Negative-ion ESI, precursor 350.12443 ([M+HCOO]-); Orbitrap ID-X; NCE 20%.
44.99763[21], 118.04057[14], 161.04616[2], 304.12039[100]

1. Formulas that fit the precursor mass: C11H20ClN5O3 (+2.5 ppm), C9H16F5N5O (-4.2 ppm), C17H15N5O (-4.7 ppm); 17 CHNOPSFCl formulas within 5 ppm
2. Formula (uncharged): C17H15N5O
3. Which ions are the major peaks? 304.12039 C17H14N5O-; 118.04057 C6H4N3-
4. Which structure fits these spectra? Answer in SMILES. O=C(NCCc1c[nH]c2ccccc12)c1ccc2nccn2n1
